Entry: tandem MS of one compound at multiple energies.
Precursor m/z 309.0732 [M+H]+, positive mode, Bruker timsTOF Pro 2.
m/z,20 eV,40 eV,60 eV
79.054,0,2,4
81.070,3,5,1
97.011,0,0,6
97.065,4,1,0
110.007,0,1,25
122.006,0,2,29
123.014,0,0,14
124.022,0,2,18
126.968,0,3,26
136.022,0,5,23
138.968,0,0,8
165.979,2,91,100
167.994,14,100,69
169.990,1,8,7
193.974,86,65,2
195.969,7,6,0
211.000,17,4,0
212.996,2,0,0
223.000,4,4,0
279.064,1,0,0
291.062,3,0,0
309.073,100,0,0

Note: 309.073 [C14H17N2O2S2+] is the top peak at low CE, replaced by 165.979 [C7H4NS2+] once the energy is high.
FRAGMENTS	211.000 C8H7N2OS2+; 193.974 C8H4NOS2+; 167.994 C7H6NS2+; 165.979 C7H4NS2+
FORMULA	C14H16N2O2S2
SMILES	C1COC(CCNC(=O)c2cnc(-c3ccsc3)s2)C1
NAME	N-[2-(oxolan-2-yl)ethyl]-2-(thiophen-3-yl)-1,3-thiazole-5-carboxamide
